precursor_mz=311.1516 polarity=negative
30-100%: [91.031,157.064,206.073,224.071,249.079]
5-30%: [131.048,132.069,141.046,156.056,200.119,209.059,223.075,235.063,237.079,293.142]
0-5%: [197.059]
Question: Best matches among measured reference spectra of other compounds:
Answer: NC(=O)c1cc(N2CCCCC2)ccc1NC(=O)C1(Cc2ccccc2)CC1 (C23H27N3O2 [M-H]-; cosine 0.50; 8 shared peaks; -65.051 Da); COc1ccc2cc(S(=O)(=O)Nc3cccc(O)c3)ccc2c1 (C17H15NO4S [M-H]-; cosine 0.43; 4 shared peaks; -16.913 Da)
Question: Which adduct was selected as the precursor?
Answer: [M-H]-
Question: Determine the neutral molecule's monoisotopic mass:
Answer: 312.1586
Question: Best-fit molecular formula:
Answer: C17H20N4O2
Question: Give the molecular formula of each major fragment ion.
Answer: 249.079 C14H9N4O-, 206.073 C13H8N3-, 91.031 C5H3N2-
Question: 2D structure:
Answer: NC(=O)c1ccc(NC(=O)c2ccc[nH]2)cc1N1CCCCC1
Question: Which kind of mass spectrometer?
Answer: Bruker timsTOF Pro 2
Question: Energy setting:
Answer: 60 eV
Question: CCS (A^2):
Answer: 181.8
